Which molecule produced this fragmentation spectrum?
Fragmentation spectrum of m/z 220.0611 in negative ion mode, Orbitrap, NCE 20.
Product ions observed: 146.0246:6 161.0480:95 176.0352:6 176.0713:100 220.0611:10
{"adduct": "[M-H]-", "neutral_mass": "221.0688", "fragments": "176.0713 C10H10NO2-, 176.0352 C9H6NO3-, 161.0480 C9H7NO2-, 146.0246 C8H4NO2-", "neutral_losses": "CO2 (carbon dioxide) to 176.0713, C3H6O2 (C3H6O2 (methyl acetate or propionic acid)) to 146.0246", "formula": "C11H11NO4", "name": "5,7-dimethoxy-1H-indole-2-carboxylic Acid", "smiles": "OC(=O)c1cc2cc(OC)cc(OC)c2[nH]1"}
